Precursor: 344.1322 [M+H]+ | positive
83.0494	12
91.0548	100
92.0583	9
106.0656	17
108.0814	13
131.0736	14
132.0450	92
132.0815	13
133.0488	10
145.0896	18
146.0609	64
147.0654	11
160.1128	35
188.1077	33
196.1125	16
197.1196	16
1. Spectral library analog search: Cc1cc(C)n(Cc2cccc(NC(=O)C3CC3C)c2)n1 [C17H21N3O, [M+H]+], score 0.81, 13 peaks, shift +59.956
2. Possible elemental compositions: C17H15F2N5O (+1.3 ppm), C19H21NO3S (+2.1 ppm), C18H24Cl2FN (-6.0 ppm), C11H20ClF2N5O3 (+7.7 ppm), C11H19F6NO4 (+9.0 ppm); 63 CHNOPSFCl formulas within 10 ppm
3. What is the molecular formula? C19H21NO3S
4. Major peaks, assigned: 188.1077 C12H14NO+, 160.1128 C11H14N+, 146.0609 C9H8NO+, 145.0896 C10H11N+, 132.0450 C8H6NO+, 131.0736 C9H9N+, 106.0656 C7H8N+, 91.0548 C7H7+
5. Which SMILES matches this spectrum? CC1CC1C(=O)Nc1cccc(CS(=O)(=O)Cc2ccccc2)c1
6. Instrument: Bruker timsTOF Pro 2
7. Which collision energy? 40 eV
8. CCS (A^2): 182.4
